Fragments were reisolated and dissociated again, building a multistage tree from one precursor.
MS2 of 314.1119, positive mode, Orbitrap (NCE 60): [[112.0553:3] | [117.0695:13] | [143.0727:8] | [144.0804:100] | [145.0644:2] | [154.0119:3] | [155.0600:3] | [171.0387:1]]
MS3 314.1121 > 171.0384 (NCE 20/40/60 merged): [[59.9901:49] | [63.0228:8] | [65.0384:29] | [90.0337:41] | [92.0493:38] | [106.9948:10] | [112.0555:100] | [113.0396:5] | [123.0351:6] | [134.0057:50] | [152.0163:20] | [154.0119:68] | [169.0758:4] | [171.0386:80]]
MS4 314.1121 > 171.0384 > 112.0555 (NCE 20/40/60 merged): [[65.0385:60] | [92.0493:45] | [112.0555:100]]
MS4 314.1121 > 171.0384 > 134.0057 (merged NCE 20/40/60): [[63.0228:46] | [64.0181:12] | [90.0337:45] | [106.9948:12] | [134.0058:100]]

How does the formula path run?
C17H17FN3S+ -(C10H9N)-> C7H8FN2S+ -(CHNS)-> C6H7FN+
C17H17FN3S+ -(C10H9N)-> C7H8FN2S+ -(FH4N)-> C7H4NS+
{"adduct": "[M+H]+", "formula": "C17H16FN3S", "smiles": "c1cccc(F)c1NC(=S)NCCc1c[nH]c2ccccc12", "name": "1-(2-fluorophenyl)-3-[2-(1H-indol-3-yl)ethyl]thiourea"}
